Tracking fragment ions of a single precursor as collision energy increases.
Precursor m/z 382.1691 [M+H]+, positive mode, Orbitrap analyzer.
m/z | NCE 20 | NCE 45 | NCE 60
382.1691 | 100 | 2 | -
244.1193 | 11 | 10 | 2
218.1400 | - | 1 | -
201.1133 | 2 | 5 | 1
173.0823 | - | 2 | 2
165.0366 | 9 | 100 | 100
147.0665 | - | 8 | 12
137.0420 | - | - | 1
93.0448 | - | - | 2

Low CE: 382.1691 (C20H24N5OS+) most intense. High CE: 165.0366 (C9H9OS+) most intense.
FORMULA	C20H23N5OS
SMILES	O=C(NC1CCN(c2nnc3ccccn23)CC1)c1cc2c(s1)CCCC2
NAME	N-(1-{[1,2,4]TRIAZOLO[4,3-A]PYRIDIN-3-YL}PIPERIDIN-4-YL)-4,5,6,7-TETRAHYDRO-1-BENZOTHIOPHENE-2-CARBOXAMIDE
